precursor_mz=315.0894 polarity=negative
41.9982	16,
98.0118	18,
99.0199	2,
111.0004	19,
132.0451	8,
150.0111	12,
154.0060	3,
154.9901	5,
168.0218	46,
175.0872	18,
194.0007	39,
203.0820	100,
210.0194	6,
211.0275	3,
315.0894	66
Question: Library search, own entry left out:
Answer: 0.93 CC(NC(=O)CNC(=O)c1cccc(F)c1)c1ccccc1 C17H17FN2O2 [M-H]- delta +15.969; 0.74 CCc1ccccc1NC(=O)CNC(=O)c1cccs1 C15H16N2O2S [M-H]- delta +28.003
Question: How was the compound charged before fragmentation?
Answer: [M-H]-
Question: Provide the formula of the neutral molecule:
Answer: C17H17ClN2O2
Question: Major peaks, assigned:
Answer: 203.0820 C11H11N2O2-; 194.0007 C9H5ClNO2-; 168.0218 C8H7ClNO-
Question: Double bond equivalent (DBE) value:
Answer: 10
Question: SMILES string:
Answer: CC(NC(=O)CNC(=O)c1cccc(Cl)c1)c1ccccc1
Question: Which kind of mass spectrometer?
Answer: Orbitrap ID-X
Question: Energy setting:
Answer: 30% (normalized)
